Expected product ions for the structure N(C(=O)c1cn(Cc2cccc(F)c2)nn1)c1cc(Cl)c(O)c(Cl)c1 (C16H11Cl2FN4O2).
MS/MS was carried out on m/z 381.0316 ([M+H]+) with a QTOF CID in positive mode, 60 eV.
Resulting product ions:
|Mass|I|
|---|---|
|75.021|21|
|83.028|142|
|101.039|22|
|109.045|1000|
|121.046|41|
|124.053|22|
|132.045|25|
|132.958|25|
|132.962|37|
|148.057|35|
CCS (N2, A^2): 185.5
